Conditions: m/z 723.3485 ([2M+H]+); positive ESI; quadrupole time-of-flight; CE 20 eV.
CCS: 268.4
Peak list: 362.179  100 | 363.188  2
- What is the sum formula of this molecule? C18H21F2N5O
